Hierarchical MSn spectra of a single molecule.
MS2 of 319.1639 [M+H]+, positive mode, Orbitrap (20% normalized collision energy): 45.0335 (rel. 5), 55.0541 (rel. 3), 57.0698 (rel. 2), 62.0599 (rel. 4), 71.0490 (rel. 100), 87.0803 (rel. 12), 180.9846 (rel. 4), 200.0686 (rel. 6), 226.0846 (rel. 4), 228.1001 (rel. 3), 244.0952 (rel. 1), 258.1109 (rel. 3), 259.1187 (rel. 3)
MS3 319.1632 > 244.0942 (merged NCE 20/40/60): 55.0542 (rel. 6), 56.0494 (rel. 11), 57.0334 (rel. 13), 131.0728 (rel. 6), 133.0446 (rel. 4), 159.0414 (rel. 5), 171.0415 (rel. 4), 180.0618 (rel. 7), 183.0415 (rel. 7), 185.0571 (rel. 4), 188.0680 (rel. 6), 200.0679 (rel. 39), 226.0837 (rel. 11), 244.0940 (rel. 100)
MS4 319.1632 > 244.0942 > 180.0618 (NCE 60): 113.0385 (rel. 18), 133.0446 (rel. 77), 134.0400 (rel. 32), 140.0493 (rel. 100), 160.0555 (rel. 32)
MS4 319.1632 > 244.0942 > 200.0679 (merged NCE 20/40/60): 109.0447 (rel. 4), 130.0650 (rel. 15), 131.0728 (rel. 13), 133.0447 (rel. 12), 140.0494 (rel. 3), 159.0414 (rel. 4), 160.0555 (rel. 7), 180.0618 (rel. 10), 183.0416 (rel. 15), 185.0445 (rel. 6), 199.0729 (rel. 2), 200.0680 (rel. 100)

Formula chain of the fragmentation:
C15H22F3N2O2+ -(C3H9NO)-> C12H13F3NO+ -(C2H5FO)-> C10H8F2N+
C15H22F3N2O2+ -(C3H9NO)-> C12H13F3NO+ -(C2H4O)-> C10H9F3N+
{"formula": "C15H21F3N2O2", "class": "Benzene and substituted derivatives / Trifluoromethylbenzenes", "smiles": "COCCCCC(=NOCCN)c1ccc(C(F)(F)F)cc1", "name": "fluvoxamine"}
